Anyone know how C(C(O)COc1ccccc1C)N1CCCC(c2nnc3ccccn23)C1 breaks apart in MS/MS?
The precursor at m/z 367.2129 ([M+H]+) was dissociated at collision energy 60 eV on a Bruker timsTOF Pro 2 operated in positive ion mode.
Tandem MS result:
m/z	Intensity [%]
82.065	9
91.055	19
93.045	34
96.081	24
122.097	12
123.093	32
132.056	20
133.064	24
146.072	100
172.087	43
174.103	54
186.103	9
